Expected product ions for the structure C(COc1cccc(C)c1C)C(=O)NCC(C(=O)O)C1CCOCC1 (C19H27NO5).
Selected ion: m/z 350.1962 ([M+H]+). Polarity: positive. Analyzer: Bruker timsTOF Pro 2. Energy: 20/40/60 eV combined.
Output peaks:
350.196 16 C19H28NO5+
332.186 100 C19H26NO4+
206.118 16 C12H16NO2+
177.091 73 C11H13O2+
139.076 65 C8H11O2+
135.081 47 C9H11O+
105.070 51 C8H9+
95.049 97 C6H7O+
CCS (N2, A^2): 188.8
